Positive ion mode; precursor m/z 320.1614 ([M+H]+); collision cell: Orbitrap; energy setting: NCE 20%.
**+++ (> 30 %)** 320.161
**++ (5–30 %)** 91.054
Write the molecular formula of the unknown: C17H17N7. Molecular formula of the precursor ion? C17H18N7+. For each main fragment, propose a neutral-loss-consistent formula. 91.054 C7H7+. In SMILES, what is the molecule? Cc1cc(C)n(-c2nc3c(N)ncnc3n2Cc2ccccc2)n1. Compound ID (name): 9-benzyl-8-(3,5-dimethyl-1H-pyrazol-1-yl)-9H-purin-6-ylamine.
